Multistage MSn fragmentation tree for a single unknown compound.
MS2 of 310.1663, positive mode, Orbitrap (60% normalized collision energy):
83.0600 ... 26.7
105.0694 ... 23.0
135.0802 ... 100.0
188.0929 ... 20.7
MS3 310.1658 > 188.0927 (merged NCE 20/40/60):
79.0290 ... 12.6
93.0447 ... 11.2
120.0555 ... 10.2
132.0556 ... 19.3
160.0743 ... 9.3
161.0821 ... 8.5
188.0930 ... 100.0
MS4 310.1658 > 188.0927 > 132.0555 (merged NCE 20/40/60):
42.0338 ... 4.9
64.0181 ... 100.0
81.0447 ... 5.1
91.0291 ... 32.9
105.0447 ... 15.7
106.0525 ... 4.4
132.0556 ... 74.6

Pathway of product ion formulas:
C17H20N5O+ -(C8H10O)-> C9H10N5+ -(C2H4N2)-> C7H6N3+
{"adduct": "[M+H]+", "formula": "C17H19N5O", "smiles": "COc1cccc(CCNc2cc(-n3ccnc3C)ncn2)c1"}
